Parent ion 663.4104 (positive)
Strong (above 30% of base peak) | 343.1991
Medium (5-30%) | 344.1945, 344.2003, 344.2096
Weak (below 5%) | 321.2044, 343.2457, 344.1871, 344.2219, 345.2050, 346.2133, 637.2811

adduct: [2M+Na]+
formula: C18H28N2O3
instrument: Bruker timsTOF Pro 2
collision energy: 40 eV
ccs: 270.2
